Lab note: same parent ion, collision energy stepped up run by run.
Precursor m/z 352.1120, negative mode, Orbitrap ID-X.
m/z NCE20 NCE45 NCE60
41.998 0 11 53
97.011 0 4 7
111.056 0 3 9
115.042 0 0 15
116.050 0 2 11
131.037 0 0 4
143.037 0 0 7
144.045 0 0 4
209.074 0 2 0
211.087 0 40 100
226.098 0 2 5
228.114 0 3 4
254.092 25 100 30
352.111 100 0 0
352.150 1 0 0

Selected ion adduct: [M-H]-. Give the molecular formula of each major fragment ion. 254.092 C14H12N3O2-; 211.087 C13H11N2O-; 116.050 C8H6N-; 115.042 C8H5N-; 41.998 CNO-. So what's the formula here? C19H19N3O2S. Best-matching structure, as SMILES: O=C(Cc1ccsc1)NC1CCN(C(=O)c2ccc3cc[nH]c3c2)C1.
